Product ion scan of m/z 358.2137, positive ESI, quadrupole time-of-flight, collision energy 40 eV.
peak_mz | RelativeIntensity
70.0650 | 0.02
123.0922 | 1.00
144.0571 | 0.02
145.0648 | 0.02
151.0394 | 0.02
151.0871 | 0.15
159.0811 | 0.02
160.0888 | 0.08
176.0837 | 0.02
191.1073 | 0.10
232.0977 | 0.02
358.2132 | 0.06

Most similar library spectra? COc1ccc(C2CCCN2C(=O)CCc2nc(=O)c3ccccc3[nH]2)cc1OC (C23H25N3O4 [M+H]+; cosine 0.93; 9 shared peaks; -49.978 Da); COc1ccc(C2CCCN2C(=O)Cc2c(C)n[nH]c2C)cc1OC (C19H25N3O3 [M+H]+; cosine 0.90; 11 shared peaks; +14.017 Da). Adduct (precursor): [M+H]+. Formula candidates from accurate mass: C20H27N3O3 (+3.3 ppm), C18H29F2N3S (+3.9 ppm), C15H33FNO5P (-4.5 ppm), C16H31F3NO2P (+5.5 ppm), C15H27F4N3O2 (+7.0 ppm); 40 CHNOPSFCl formulas within 10 ppm. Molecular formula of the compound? C20H27N3O3. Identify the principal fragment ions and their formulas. 191.1073 C12H15O2+; 160.0888 C9H10N3+; 151.0871 C8H11N2O+; 123.0922 C7H11N2+. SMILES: COc1ccc(C2CCCN2C(=O)Cc2c(C)nn(C)c2C)cc1OC.
